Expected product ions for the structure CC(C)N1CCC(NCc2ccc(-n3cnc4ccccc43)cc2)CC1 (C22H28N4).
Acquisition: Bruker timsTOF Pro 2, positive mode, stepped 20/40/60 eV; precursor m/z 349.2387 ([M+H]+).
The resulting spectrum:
84.0820:27[C5H10N+] 126.1287:179[C8H16N+] 180.0812:21 192.0692:93[C13H8N2+] 205.0770:43[C14H9N2+] 206.0844:112[C14H10N2+] 207.0925:999[C14H11N2+] 349.2402:344[C22H29N4+]
